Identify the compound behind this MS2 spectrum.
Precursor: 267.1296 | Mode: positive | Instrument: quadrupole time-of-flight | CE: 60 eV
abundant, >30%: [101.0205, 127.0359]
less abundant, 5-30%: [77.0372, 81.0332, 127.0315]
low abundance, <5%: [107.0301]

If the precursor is [M+H-CH3OH]+, then M = 267.1296 + 31.0189 = 298.1485 Da.
10 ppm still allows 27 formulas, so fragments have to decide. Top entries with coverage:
C9H22N4O7 -1.0 ppm, 79%
C15H20F2N2O2 -2.5 ppm, 100%
C8H17F3N8O +2.7 ppm, 87%
C10H23FN4O3S +3.5 ppm, 95%
C10H18N8O3 -5.5 ppm, 87%
Fragment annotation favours C15H20F2N2O2, with a -2.5 ppm error and RDBE of 6.
Peak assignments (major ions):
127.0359 C7H5F2+, loss of C7H12N2O
81.0332 C5H5O+, loss of C9H12F2N2
77.0372 C6H5+, loss of C8H12F2N2O; phenyl
Everything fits CNC(=O)C1(COC)CCCN1Cc1cc(F)ccc1F, a C15H20F2N2O2 molecule.
